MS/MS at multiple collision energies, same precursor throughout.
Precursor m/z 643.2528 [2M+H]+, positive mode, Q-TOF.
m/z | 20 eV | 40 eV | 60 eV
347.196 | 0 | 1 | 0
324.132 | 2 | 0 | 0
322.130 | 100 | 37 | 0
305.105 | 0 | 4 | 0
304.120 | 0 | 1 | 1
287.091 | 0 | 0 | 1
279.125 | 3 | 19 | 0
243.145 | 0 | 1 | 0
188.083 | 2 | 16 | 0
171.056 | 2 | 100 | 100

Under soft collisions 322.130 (C17H16N5O2+) leads; under hard collisions 171.056 (C10H7N2O+) leads.
FRAGMENTS	322.130 C17H16N5O2+, 279.125 C16H15N4O+, 188.083 C10H10N3O+, 171.056 C10H7N2O+
FORMULA	C17H15N5O2
SMILES	NC(=O)Nc1ccc(NC(=O)c2ccn(-c3ccccc3)n2)cc1
